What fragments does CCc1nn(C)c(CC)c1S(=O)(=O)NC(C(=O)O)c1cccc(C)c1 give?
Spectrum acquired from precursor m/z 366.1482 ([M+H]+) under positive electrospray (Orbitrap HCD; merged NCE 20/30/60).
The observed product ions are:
- > 30 %: 70.0650, 120.0807, 137.1073, 139.1229, 201.0694, 218.0961, 366.1479
- 5–30 %: 138.1152
